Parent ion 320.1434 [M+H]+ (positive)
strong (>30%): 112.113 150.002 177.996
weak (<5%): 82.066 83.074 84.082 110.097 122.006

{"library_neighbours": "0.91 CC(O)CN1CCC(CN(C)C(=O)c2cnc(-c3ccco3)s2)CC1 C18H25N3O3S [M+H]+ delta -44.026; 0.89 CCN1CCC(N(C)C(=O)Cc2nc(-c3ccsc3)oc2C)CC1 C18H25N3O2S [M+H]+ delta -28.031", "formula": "C16H21N3O2S", "rdbe": "8", "groups": "amide; tertiary amine; piperidine; furan; thiazole", "smiles": "CN1CCC(CN(C)C(=O)c2cnc(-c3ccco3)s2)CC1", "instrument": "Bruker timsTOF Pro 2", "collision_energy": "40 eV", "ccs": "175.7"}
